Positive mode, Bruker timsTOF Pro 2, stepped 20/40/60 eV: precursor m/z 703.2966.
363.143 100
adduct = [2M+Na]+
formula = C18H20N4O3
precursor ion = C36H40N8NaO6+
fragments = 363.143 C18H20N4NaO3+
